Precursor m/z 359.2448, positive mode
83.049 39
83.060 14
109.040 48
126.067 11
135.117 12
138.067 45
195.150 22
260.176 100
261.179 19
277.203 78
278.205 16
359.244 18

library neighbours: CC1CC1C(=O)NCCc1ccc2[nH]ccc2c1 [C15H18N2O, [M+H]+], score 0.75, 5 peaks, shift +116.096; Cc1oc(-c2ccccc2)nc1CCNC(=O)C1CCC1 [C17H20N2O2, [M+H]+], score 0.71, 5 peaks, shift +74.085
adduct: [M+H]+
formula: C20H30N4O2
fragments: 277.203 C15H25N4O+, 260.176 C15H22N3O+, 109.040 C5H5N2O+
rdbe: 8
smiles: CC1CC1C(=O)NCC1CCCC12CCN(C(=O)c1nccn1C)CC2
instrument: Bruker timsTOF Pro 2
collision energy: 40 eV
ccs: 183.4
